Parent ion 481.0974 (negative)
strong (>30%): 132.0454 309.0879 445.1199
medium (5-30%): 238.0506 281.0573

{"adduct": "[M+Cl]-", "neutral_mass": "446.1278", "formula": "C25H19FN2O5", "smiles": "O=C(Cc1ccc(F)cc1)Nc1c(C(=O)Nc2ccc3c(c2)OCCO3)oc2ccccc12", "instrument": "Orbitrap ID-X", "collision_energy": "merged NCE 20/30/60"}
